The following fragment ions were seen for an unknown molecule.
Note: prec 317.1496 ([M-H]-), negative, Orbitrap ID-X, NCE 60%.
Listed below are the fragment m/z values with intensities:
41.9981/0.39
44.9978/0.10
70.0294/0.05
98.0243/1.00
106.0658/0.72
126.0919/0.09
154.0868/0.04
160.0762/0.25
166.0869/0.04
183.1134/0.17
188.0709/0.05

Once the [M-H]- adduct is accounted for, M = 317.1496 + 1.0073 = 318.1569 Da.
Against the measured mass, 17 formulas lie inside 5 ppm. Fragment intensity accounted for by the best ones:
C11H23N6O3P -0.2 ppm, 98%
C12H23ClN6O2 -0.7 ppm, 89%
C10H19FN8O3 +1.5 ppm, 100%
C17H22N2O4 -3.4 ppm, 100%
C15H21F3N2O2 +4.3 ppm, 98%
Fragment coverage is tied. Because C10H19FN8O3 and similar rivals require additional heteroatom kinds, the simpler C17H22N2O4 is chosen (-3.4 ppm; RDBE 8).
MS2 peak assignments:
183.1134 C9H15N2O2-, loss of C8H6O2
160.0762 C10H10NO-, loss of C7H11NO3
126.0919 C7H12NO-, loss of C10H9NO3
106.0658 C7H8N-, loss of C10H13NO4
98.0243 C4H4NO2-, loss of C13H17NO2
44.9978 CHO2-, loss of C16H20N2O2
41.9981 CNO-, loss of C16H21NO3; cyanate
For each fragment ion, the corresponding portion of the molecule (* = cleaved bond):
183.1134 *NC(=O)C1CC(=O)N(CC(C)C)C1
106.0658 *Nc1ccc(C)c(*)c1
It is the C17H22N2O4 compound drawn as C(C(C)C)N1CC(C(=O)Nc2ccc(C)c(C(=O)O)c2)CC1=O.
